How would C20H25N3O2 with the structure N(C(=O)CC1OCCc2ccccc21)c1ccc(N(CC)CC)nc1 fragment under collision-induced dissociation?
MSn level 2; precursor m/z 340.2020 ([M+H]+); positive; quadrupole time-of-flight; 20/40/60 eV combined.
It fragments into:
**HIGH** 133.065, 340.204
**MID** 105.071, 122.073, 136.051, 136.088, 137.095, 148.051, 164.083, 192.114
**LOW** 109.064, 115.055, 135.045, 150.103, 162.067, 163.075, 178.098, 206.129, 312.171
